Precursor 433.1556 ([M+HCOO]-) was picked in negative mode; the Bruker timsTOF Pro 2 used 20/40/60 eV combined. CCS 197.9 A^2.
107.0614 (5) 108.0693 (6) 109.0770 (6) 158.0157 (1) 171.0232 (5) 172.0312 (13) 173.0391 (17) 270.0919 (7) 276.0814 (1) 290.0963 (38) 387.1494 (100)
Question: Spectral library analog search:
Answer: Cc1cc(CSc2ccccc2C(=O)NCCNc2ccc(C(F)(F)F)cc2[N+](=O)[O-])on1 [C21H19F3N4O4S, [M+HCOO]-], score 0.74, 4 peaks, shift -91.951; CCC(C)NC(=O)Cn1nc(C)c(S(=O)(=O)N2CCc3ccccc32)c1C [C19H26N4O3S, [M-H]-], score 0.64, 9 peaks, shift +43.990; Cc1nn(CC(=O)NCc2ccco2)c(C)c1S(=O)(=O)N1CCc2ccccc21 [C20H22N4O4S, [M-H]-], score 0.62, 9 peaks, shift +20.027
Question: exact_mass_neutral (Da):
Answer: 388.1569
Question: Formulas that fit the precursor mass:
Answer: C12H24N10OS2 (-0.5 ppm), C19H24N4O3S (+1.3 ppm), C17H26F2N4S2 (+1.8 ppm), C18H26ClF5O (-4.7 ppm), C11H25FN6O6S (+8.7 ppm); 112 CHNOPSFCl formulas within 10 ppm
Question: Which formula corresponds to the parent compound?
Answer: C19H24N4O3S
Question: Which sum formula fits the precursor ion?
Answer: C20H25N4O5S-
Question: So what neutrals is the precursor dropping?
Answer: CH2O2 (formic acid from the adduct) to 387.1494
Question: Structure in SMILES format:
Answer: Cc1nn(CC(=O)NCC2CC2)c(C)c1S(=O)(=O)N1CCc2ccccc21
